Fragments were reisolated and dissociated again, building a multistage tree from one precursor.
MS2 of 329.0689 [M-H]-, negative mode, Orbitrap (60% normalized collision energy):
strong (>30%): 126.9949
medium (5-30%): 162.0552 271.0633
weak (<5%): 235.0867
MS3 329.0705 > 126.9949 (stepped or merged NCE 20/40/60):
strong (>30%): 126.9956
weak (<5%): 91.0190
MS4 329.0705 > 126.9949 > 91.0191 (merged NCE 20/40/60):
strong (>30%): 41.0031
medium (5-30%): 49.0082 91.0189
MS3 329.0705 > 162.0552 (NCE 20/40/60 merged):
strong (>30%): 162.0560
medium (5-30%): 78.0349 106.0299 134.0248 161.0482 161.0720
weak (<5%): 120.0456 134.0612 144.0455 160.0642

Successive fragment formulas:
C17H14ClN2O3- -(C11H10N2O2)-> C6H4ClO- -(ClH)-> C6H3O-
C17H14ClN2O3- -(C8H6ClNO)-> C9H8NO2-
Determine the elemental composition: C17H15ClN2O3
Q: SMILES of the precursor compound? c1cc(OCC(=O)Nc2ccc3c(c2)CCC(=O)N3)ccc1Cl
